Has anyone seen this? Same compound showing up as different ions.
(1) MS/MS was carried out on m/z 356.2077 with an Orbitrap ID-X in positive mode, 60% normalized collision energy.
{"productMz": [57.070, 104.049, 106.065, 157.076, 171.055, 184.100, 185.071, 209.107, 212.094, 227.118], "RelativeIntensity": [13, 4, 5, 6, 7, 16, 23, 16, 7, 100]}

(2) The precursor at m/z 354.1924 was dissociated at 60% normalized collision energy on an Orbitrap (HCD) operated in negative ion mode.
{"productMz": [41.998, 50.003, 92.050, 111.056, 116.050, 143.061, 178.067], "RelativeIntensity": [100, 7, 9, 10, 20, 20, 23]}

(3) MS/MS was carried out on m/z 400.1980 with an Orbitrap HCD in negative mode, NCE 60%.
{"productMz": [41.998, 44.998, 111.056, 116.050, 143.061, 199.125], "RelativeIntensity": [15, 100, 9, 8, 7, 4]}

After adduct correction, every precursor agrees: 355.2004 from 356.2077 as [M+H]+; 355.1997 from 354.1924 as [M-H]-; 355.1998 from 400.1980 as [M+HCOO]-.
- Assigned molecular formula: C19H25N5O2
- Dominant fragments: from the [M-H]- precursor, 143.061 C9H7N2-, 111.056 C5H7N2O-, 50.003 C3N-, 41.998 CNO-
- Annotation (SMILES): CC(C)(C)c1nn(-c2ccccc2)cc1C(=O)NC1CCN(C(N)=O)C1
